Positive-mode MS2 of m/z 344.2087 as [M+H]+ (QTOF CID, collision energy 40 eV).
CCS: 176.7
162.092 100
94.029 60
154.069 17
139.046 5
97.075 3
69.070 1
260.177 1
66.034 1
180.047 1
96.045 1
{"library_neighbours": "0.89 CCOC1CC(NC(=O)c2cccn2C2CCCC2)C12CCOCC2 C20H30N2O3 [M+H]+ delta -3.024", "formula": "C18H25N5O2", "rdbe": "9", "smiles": "C1CCC(n2cccc2C(=O)N2CCN(C)C(c3nc(C)no3)C2)C1"}
